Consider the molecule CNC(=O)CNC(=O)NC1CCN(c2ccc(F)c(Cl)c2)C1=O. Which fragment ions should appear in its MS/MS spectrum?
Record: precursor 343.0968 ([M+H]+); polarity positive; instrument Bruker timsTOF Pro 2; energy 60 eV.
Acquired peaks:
m/z:
123.0489 128.9914 135.0481 139.0508 148.0565 149.0640 156.0024 158.0176
Abund:
10.6 7.6 8.4 10.4 8.9 6.9 25.5 100.0
ann:
- [C6H3ClF+] [C8H6FN+] - [C9H7FN+] [C9H8FN+] [C7H4ClFN+] [C7H6ClFN+]
CCS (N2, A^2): 175.8
